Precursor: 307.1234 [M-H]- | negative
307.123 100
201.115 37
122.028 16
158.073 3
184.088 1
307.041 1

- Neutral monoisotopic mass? 308.1307
- Which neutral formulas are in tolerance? C14H20N4O2S (-0.1 ppm), C9H21ClN8S (+2.7 ppm), C11H21FN4O3S (-3.8 ppm); 16 CHNOPSFCl formulas within 5 ppm
- Write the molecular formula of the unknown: C14H20N4O2S
- Substructures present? sulfonamide; benzene ring; piperazine; imidazole
- Annotation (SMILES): CCCS(=O)(=O)N1CCN(c2nc3ccccc3[nH]2)CC1
- Instrument: Orbitrap ID-X
- CE: NCE 20%
